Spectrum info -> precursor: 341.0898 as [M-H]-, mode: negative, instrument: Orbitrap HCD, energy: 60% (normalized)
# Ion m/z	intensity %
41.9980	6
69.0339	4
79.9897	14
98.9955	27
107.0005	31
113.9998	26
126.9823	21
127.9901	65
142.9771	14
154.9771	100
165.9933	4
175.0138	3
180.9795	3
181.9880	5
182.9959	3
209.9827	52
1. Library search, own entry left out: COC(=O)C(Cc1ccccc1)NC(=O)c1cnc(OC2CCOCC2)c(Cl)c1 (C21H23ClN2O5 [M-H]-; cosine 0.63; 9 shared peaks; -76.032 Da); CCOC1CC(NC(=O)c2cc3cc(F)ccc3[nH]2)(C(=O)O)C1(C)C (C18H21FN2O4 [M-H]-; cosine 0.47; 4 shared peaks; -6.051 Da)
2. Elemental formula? C15H19ClN2O5
3. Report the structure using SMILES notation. CCOC(=O)CNC(=O)c1cnc(OC2CCOCC2)c(Cl)c1
